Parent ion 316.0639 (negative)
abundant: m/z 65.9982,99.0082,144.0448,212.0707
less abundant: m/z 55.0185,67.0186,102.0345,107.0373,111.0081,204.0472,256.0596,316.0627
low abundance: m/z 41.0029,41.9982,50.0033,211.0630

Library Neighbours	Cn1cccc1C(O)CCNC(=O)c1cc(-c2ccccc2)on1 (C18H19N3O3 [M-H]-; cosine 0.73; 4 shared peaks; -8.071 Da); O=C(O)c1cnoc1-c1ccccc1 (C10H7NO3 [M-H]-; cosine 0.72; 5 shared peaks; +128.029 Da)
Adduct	[M-H]-
Formula	C16H15NO4S
Diagnostic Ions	41.9982 = cyanate
Smiles	C1(CC(=O)O)CC(C(=O)c2ccccc2)=C2SCCN2C1=O
Instrument	Orbitrap ID-X, MSn scans merged into one pseudo-MS2
Collision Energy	merged NCE 15/20/40/60
